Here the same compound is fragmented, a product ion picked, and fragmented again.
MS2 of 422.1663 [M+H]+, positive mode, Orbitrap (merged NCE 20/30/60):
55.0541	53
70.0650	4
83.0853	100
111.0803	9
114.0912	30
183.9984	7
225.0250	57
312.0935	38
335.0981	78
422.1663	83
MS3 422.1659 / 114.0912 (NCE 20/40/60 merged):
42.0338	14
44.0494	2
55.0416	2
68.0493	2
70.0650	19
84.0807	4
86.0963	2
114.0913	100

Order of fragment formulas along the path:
C21H29ClN3O2S+, minus C15H17ClN2OS gives C6H12NO+
FORMULA: C21H28ClN3O2S
SMILES: Cc1c(Cl)ccc2sc(N(CCN3CCOCC3)C(=O)C3CCCCC3)nc12
